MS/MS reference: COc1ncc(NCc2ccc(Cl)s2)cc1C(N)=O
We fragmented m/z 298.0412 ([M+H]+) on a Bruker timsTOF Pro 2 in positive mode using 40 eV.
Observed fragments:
strong (>30%): 130.972
medium (5-30%): 160.022 163.051 187.033
weak (<5%): 93.045 150.043 152.046
CCS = 162.6
